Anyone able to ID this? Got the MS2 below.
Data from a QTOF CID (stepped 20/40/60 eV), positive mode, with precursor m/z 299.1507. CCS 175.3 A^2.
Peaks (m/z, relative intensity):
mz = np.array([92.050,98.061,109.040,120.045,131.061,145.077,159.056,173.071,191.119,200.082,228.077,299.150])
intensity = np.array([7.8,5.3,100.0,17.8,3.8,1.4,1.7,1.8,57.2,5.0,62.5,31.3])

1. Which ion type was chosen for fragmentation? [M+H]+
2. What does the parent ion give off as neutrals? C4H9N (pyrrolidine) to 228.077
3. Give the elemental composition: C16H18N4O2
4. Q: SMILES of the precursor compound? c1cc(NC(=O)c2cc(C)n[nH]2)cc(C(=O)N2CCCC2)c1
